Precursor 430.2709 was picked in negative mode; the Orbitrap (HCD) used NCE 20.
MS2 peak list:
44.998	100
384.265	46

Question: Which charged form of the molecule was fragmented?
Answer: [M+HCOO]-
Question: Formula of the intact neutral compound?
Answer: C23H35N3O2
Question: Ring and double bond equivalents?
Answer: 8
Question: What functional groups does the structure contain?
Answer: amide, piperidine
Question: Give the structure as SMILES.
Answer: Cc1[nH]c(C(=O)N2CCC(CC(=O)NCCC3=CCCCC3)CC2)c(C)c1C
Question: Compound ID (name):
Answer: N-[2-(CYCLOHEX-1-EN-1-YL)ETHYL]-2-[1-(3,4,5-TRIMETHYL-1H-PYRROLE-2-CARBONYL)PIPERIDIN-4-YL]ACETAMIDE
